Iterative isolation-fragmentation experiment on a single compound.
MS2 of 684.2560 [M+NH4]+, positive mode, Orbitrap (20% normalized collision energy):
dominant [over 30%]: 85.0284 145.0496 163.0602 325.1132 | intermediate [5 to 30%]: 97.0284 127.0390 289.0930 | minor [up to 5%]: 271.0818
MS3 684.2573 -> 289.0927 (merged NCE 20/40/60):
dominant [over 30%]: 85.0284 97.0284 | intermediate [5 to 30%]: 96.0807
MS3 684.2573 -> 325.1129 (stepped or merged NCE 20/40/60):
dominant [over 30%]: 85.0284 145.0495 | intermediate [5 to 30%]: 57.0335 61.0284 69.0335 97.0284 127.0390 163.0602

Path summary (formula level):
C24H46NO21+ -(C12H29NO13)-> C12H17O8+
C24H46NO21+ -(C12H25NO11)-> C12H21O10+
So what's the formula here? C24H42O21. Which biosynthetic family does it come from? Carbohydrates > Saccharides. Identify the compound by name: Isomaltotetraose. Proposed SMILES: C1(O)C(COC2OC(CO)C(O)C(O)C2O)OC(OCC2OC(OCC3OC(O)C(O)C(O)C3O)C(O)C(O)C2O)C(O)C1O.
